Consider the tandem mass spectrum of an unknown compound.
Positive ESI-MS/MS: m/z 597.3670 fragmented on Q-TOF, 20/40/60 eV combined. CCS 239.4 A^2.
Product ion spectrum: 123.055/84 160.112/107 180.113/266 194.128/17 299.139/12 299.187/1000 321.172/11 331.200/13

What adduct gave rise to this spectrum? [2M+H]+. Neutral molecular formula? C17H22N4O. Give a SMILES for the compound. CCn1cc(C(=O)N2Cc3ccccc3N(C)CC2C)cn1.
